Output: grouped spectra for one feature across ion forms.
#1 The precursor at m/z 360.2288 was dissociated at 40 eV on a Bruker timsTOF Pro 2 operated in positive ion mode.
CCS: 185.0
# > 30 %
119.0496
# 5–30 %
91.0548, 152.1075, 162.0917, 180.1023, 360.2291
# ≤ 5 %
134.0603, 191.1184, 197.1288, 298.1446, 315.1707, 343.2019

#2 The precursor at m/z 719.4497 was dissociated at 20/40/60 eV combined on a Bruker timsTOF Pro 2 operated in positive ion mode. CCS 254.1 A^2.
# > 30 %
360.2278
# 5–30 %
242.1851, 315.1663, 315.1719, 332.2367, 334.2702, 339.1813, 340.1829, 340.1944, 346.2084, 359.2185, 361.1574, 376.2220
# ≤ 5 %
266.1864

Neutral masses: 359.2215 from 360.2288 as [M+H]+, 359.2212 from 719.4497 as [2M+H]+.
{"formula": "C20H29N3O3", "fragments": "from the [2M+H]+ precursor, 360.2278 C20H30N3O3+, 315.1719 C18H23N2O3+", "smiles": "CN(C)C(=O)c1cccc(CN2CCC(C3OCCC3C(N)=O)CC2)c1"}
